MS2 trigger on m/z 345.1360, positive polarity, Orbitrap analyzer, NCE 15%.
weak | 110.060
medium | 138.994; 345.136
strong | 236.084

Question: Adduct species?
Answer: [M+H]+
Question: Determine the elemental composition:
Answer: C19H21ClN2O2
Question: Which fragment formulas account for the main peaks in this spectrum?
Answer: 236.084 C13H15ClNO+, 138.994 C7H4ClO+
Question: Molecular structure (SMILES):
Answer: Cc1cccnc1OCC1CCN(C(=O)c2ccccc2Cl)CC1
